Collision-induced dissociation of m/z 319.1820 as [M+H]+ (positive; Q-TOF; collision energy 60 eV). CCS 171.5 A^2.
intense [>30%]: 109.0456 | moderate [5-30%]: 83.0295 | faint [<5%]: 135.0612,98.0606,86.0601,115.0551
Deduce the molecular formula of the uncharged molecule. C18H23FN2O2
Note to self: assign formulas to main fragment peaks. 135.0612 C9H8F+; 109.0456 C7H6F+
Marker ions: 109.0456 = fluorobenzyl
Write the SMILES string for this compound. NC(=O)C1CCN(C(=O)C2(c3ccc(F)cc3)CCCCC2)C1
